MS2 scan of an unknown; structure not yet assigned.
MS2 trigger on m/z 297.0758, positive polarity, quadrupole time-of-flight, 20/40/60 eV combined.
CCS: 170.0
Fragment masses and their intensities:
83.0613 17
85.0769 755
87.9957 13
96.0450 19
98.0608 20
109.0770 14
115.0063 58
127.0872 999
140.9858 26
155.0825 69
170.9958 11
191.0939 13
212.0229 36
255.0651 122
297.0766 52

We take [M+H]+, so the intact neutral weighs 297.0758 - 1.0073 = 296.0685 Da.
Of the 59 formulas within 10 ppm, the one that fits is C12H13ClN4O3 (+3.1 ppm, RDBE 8).
Fragment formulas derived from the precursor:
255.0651 C10H12ClN4O2+, loss of ketene (C2H2O)
212.0229 C8H7ClN3O2+, loss of C4H7NO
127.0872 C6H11N2O+, loss of C6H3ClN2O2
85.0769 C4H9N2+, loss of C8H5ClN2O3
Fragments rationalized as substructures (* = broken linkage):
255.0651 *N1CCC(N)(c2nc(-c3ccc(Cl)o3)no2)C1
127.0872 *C1(N)CCN(C(C)=O)C1
85.0769 *N1CCC(*)(N)C1
This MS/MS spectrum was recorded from Clc1ccc(-c2noc(C3(N)CCN(C(C)=O)C3)n2)o1, which has the formula C12H13ClN4O3.
